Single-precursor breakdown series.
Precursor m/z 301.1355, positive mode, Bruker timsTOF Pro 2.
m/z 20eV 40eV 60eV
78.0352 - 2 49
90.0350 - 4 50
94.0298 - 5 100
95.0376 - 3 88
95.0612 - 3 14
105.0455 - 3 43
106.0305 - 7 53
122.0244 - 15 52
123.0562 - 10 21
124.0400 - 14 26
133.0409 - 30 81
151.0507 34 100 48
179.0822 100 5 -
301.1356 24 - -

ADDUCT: [M+H]+
FRAGMENTS: 179.0822 C9H11N2O2+; 151.0507 C7H7N2O2+; 124.0400 C6H6NO2+; 122.0244 C6H4NO2+
FORMULA: C17H17FN2O2
SMILES: CCOc1ccc(C(=O)N2CCC2c2ccc(F)cc2)cn1
